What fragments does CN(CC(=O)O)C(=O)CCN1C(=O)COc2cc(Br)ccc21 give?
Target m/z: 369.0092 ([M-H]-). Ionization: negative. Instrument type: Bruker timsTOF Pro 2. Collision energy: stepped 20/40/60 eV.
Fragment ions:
225.9510 : 1.00
197.9558 : 0.33
142.0503 : 0.26
78.9180 : 0.21
98.0607 : 0.04
96.0446 : 0.04
195.9397 : 0.02
Ion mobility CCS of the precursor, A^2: 173.0
